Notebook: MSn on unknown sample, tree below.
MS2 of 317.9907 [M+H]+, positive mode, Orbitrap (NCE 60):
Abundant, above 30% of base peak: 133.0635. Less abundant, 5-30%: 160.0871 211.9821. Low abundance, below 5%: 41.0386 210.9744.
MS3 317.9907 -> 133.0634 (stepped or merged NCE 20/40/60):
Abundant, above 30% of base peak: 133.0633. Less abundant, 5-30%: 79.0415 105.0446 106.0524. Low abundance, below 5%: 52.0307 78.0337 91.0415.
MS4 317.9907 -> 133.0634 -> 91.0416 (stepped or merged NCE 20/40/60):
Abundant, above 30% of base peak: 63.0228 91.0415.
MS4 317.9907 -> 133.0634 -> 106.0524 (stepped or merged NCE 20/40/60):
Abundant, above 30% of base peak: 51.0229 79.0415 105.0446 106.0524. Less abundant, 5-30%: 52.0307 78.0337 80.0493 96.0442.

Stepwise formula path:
C10H13BrN3O2S+ -(C3H6BrO2S)-> C7H7N3+ -(CH2N2)-> C6H5N+
C10H13BrN3O2S+ -(C3H6BrO2S)-> C7H7N3+ -(CHN)-> C6H6N2+
Formula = C10H12BrN3O2S
Smiles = c1c(Br)ccc2nc(N)n(S(=O)(=O)C(C)C)c12
